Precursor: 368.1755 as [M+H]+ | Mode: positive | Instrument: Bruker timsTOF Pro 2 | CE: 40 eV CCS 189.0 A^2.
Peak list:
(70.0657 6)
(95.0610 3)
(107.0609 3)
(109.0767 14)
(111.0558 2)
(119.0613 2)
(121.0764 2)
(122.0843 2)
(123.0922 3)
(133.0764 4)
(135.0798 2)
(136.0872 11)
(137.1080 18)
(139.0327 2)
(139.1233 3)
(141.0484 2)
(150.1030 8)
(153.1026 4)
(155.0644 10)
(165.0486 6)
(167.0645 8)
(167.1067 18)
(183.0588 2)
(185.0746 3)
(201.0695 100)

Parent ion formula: C16H26N5O3S+. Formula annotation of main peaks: 201.0695 C8H13N2O2S+, 167.0645 C8H11N2S+, 155.0644 C7H11N2S+, 150.1030 C8H12N3+, 137.1080 C8H13N2+, 136.0872 C7H10N3+, 109.0767 C6H9N2+, 70.0657 C4H8N+. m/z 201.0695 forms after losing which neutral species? C8H13N3O. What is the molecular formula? C16H25N5O3S. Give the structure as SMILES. CCc1nn(C)c(CC)c1S(=O)(=O)NC1CCOC1c1cnn(C)c1.
